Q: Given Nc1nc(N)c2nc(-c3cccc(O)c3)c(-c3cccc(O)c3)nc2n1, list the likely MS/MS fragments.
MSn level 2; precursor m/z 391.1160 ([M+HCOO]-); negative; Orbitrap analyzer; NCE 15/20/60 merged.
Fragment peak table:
• 44.9977 [0.04]
• 235.0614 [0.05]
• 275.0927 [0.07]
• 277.0830 [0.05]
• 285.0767 [0.04]
• 301.0719 [0.04]
• 303.0879 [0.09]
• 345.1086 [1.00]
